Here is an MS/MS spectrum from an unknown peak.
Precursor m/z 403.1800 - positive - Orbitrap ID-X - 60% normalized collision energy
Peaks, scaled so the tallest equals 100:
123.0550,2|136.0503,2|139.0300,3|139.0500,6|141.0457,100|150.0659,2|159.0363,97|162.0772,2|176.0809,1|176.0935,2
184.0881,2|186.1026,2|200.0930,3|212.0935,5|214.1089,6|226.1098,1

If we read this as [M+H]+, the neutral should be 403.1800 - 1.0073 = 402.1727 Da.
formula_candidates=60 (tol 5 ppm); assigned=C18H20F2N8O; error=-0.2 ppm; rdbe=12
Annotated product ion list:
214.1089 C11H12N5+, loss of C7H9F2N3O
212.0935 C11H10N5+, loss of C7H11F2N3O
159.0363 C6H5F2N2O+, loss of C12H16N6
141.0457 C6H6FN2O+, loss of C12H15FN6
Pieces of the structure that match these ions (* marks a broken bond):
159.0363 *C(=O)c1cn(C)nc1C(F)F
The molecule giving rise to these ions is Cn1cc(C(=O)N2CC3CN(c4ncnc5c4ncn5C)CC3C2)c(C(F)F)n1 (C18H20F2N8O).
